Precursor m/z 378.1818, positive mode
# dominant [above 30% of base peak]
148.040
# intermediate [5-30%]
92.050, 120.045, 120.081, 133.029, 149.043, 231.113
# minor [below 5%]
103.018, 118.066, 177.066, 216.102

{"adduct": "[M+H]+", "neutral_mass": "377.1739", "formula": "C22H23N3O3", "smiles": "NC(=O)c1cccc(C(=O)N2CCC(C(=O)N3CCc4ccccc43)CC2)c1", "instrument": "Bruker timsTOF Pro 2", "collision_energy": "40 eV", "ccs": "194.7"}
